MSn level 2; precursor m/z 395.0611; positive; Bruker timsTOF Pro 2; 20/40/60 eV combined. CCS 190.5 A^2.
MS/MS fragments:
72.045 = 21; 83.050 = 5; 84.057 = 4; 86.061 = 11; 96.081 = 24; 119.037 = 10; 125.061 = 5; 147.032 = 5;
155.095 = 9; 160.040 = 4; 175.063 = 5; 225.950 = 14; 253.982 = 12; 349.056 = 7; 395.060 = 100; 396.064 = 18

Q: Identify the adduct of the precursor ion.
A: [M+H]+
Q: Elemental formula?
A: C17H19BrN2O4
Q: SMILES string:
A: CCOc1cc(C#N)cc(Br)c1OCC(=O)N1CC(O)(C2CC2)C1
